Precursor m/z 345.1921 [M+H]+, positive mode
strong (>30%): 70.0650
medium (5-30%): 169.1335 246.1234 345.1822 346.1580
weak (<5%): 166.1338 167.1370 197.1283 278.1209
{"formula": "C18H24N4O3", "precursor_ion": "C18H25N4O3+", "fragments": "246.1234 C13H16N3O2+; 169.1335 C9H17N2O+; 70.0650 C4H8N+", "diagnostic_ions": "70.0650 = pyrrolinium (proline/pyrrolidine immonium)", "smiles": "COc1ccccc1-c1noc(C2CCCN2C(=O)NCC(C)C)n1", "instrument": "Orbitrap ID-X", "collision_energy": "NCE 20"}
